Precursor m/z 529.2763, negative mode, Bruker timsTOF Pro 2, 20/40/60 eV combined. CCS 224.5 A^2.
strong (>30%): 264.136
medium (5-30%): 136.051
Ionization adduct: [2M-H]-
What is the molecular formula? C13H19N3O3
Determine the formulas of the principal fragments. 264.136 C13H18N3O3-, 136.051 C6H6N3O-
Which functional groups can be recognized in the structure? carboxylic acid; amide
Structure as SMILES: CCC(CC)(CNC(=O)c1cnnc(C)c1)C(=O)O
